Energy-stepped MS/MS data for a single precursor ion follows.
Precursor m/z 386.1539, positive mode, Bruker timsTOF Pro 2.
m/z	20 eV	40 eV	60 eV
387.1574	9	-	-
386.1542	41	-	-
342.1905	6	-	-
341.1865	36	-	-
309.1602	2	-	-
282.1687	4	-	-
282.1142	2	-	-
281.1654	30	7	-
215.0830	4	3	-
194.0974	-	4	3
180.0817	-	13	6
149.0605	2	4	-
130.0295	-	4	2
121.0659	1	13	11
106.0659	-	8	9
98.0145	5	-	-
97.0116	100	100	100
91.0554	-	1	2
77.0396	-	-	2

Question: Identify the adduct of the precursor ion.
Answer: [M+H]+
Question: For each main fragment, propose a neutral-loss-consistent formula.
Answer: 97.0116 C5H5S+
Question: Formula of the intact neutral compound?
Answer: C20H23N3O3S
Question: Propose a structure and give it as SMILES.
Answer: O=C(c1nn(CCC)c(=O)c2ccccc12)N(CCOC)Cc1cccs1
